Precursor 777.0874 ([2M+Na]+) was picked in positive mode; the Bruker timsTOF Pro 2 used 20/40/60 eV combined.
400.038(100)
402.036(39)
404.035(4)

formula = C18H16ClNO4S
